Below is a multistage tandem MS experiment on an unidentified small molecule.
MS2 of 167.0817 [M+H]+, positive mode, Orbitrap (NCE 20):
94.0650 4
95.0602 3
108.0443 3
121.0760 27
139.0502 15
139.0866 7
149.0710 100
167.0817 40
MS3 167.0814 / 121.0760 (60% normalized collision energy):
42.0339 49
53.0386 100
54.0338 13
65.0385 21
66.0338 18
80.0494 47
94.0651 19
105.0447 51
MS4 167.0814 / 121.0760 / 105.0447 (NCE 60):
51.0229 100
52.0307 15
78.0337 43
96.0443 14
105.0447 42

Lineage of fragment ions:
C8H11N2O2+, minus CH2O2 gives C7H9N2+, minus CH4 gives C6H5N2+
{"formula": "C8H10N2O2", "smiles": "Cn1cc(C(=O)O)c(C2CC2)n1"}
